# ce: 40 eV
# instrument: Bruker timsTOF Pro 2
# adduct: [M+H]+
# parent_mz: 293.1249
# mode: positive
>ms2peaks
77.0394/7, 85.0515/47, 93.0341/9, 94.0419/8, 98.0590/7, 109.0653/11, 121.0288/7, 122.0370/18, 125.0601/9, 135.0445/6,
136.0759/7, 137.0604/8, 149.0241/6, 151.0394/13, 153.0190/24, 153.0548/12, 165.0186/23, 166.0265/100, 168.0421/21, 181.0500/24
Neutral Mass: 292.1172
Formula: C13H16N4O4
Diagnostic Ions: 77.0394 = phenyl
Smiles: CCCn1nnnc1COc1ccc(C(=O)O)cc1OC
